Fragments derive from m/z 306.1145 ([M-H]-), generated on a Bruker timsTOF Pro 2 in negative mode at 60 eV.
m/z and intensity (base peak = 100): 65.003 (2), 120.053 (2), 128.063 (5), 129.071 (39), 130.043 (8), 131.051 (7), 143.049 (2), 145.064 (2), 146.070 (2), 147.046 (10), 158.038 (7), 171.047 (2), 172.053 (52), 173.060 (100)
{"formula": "C19H17NO3", "name": "5,7-dimethyl-N-(3-methylphenyl)-4-oxo-4H-chromene-2-carboxamide", "smiles": "Cc1cccc(NC(=O)c2cc(=O)c3c(C)cc(C)cc3o2)c1"}
